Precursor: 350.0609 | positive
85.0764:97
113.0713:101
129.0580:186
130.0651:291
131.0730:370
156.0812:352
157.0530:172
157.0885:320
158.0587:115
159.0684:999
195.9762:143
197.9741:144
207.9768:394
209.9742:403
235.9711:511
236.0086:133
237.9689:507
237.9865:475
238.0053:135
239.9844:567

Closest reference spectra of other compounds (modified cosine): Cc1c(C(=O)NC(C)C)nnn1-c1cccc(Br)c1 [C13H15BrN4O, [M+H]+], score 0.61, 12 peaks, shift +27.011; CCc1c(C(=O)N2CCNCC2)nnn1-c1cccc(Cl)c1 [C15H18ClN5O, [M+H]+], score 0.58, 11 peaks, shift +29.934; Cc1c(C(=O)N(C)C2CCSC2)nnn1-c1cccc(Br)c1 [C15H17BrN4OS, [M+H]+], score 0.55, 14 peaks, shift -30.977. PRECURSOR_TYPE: [M+H]+. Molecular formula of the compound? C14H16BrN5O. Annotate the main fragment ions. 159.0684 C8H7N4+, 113.0713 C5H9N2O+, 85.0764 C4H9N2+. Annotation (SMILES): Cc1c(C(=O)N2CCNCC2)nnn1-c1cccc(Br)c1. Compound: 1-[1-(3-bromophenyl)-5-methyl-1H-1,2,3-triazole-4-carbonyl]piperazine. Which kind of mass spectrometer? Bruker timsTOF Pro 2. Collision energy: 40 eV. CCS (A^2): 182.8.
